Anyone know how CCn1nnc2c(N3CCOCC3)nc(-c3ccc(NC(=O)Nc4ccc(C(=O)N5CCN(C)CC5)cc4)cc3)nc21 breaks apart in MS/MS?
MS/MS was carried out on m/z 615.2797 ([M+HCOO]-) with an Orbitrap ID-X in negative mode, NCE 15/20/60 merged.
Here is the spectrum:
**abundant (above 30% of base peak)** 218.1288,267.1113,324.1567
**less abundant (5-30%)** 238.0721,569.2737
**low abundance (below 5%)** 195.0674,209.0697,222.0769,267.0784
